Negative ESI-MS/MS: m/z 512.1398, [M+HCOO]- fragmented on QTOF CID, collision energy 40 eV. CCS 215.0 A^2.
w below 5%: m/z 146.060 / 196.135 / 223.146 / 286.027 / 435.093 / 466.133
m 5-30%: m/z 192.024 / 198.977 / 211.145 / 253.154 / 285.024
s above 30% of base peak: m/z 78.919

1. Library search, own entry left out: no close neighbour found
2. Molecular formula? C21H30BrN3O4
3. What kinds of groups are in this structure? amide, methoxy, benzene ring, piperidine, aryl bromide
4. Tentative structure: CNC(=O)CN(Cc1cc(OC)ccc1Br)C(=O)CCC1CCN(C(C)=O)CC1
